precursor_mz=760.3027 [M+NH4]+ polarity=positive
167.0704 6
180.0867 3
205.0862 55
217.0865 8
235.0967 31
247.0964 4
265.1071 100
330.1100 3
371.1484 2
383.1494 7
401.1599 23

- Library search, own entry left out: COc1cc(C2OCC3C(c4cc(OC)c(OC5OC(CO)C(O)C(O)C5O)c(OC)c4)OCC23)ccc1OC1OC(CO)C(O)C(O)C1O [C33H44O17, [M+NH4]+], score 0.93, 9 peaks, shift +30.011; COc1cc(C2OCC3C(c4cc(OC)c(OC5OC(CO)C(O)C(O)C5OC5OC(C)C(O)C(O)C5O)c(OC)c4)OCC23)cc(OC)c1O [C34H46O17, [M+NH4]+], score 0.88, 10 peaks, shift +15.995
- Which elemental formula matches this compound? C34H46O18
- Major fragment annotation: 265.1071 C14H17O5+, 235.0967 C13H15O4+, 205.0862 C12H13O3+
- Which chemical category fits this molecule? Lignans, neolignans and related compounds > Lignan glycosides
- Classify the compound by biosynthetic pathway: Shikimates and Phenylpropanoids / Lignans
- SMILES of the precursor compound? O1C(CO)C(O)C(O)C(O)C1Oc1c(OC)cc(C2OCC3C(c4cc(OC)c(OC5OC(CO)C(O)C(O)C5O)c(OC)c4)OCC23)cc1OC
- Identity: Liriodendrin
- Instrument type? Orbitrap ID-X
- Which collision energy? NCE 20
